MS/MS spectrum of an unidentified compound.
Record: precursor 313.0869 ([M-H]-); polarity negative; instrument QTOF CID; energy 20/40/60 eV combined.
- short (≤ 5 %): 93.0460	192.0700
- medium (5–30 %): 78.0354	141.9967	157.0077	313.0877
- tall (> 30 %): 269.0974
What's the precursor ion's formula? C13H17N2O5S-. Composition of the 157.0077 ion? C5H5N2O2S-. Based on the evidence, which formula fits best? C13H18N2O5S. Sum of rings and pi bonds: 6. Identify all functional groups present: carboxylic acid, sulfonamide, pyridine. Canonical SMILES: CC1(C)OCCC1CNS(=O)(=O)c1ccc(C(=O)O)nc1.
